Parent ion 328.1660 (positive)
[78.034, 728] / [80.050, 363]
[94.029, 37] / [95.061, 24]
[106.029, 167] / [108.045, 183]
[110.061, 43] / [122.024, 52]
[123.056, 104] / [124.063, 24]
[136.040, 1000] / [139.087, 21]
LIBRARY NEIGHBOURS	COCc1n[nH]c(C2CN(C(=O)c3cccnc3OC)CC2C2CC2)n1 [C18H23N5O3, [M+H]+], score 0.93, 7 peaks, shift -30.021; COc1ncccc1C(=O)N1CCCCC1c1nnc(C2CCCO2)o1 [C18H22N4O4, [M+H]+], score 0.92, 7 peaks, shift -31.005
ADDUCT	[M+H]+
FORMULA	C18H21N3O3
PRECURSOR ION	C18H22N3O3+
NAME	N-{[2-(cyclopentyloxy)pyridin-4-yl]methyl}-2-methoxypyridine-3-carboxamide
SMILES	COc1ncccc1C(=O)NCc1ccnc(OC2CCCC2)c1
INSTRUMENT	Bruker timsTOF Pro 2
COLLISION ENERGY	60 eV
CCS	184.2
